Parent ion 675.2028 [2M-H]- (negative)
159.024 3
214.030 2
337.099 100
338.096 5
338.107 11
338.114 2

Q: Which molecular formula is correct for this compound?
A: C14H18N4O4S
Q: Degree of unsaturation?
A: 8
Q: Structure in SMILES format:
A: COc1cccc(NC(=O)CNS(=O)(=O)c2cn(C)c(C)n2)c1
Q: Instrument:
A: Bruker timsTOF Pro 2
Q: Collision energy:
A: 40 eV
Q: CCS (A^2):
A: 239.3
